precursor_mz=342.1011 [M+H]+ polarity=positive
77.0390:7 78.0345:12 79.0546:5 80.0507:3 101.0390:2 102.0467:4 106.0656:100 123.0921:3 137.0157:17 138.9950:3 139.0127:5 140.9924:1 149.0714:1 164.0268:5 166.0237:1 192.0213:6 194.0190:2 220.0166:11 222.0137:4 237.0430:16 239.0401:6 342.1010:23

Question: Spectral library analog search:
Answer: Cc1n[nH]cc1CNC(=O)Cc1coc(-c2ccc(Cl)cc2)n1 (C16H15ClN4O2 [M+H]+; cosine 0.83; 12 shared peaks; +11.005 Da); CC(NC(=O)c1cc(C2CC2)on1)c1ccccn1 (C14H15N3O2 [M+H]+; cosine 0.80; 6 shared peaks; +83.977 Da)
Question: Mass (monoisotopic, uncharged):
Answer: 341.0931
Question: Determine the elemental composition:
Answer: C18H16ClN3O2
Question: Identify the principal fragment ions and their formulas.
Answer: 237.0430 C11H10ClN2O2+; 220.0166 C11H7ClNO2+; 106.0656 C7H8N+; 78.0345 C5H4N+; 77.0390 C6H5+
Question: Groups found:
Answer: amide, benzene ring, pyridine, aryl chloride
Question: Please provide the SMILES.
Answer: CC(NC(=O)Cc1coc(-c2ccc(Cl)cc2)n1)c1cccnc1
Question: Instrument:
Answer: Bruker timsTOF Pro 2
Question: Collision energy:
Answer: stepped 20/40/60 eV
Question: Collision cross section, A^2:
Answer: 181.6
